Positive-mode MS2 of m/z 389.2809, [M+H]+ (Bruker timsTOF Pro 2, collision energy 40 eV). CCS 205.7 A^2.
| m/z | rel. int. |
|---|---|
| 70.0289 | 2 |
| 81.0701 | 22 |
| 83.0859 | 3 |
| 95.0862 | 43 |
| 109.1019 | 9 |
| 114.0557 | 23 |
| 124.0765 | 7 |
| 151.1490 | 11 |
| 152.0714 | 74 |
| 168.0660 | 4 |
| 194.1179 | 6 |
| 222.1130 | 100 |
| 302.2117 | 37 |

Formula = C23H36N2O3
Smiles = O=C(NC1CCC2(CCCCC2)CC1)C1CC=CCC1C(=O)N1CCOCC1
Name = 6-(morpholine-4-carbonyl)-N-{spiro[5.5]undecan-3-yl}cyclohex-3-ene-1-carboxamide
